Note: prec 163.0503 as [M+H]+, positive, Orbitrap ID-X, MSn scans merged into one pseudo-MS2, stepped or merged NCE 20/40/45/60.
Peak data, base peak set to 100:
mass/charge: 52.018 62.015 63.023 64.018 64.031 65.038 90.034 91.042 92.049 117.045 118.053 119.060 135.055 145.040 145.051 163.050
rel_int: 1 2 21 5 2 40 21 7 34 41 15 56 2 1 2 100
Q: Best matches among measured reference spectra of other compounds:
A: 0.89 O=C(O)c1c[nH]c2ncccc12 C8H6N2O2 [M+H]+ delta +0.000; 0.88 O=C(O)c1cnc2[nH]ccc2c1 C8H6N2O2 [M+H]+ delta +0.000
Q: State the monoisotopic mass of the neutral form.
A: 162.0429
Q: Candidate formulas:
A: C8H6N2O2 (+0.6 ppm)
Q: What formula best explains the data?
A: C8H6N2O2
Q: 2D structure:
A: O=C(O)c1ccc2nc[nH]c2c1
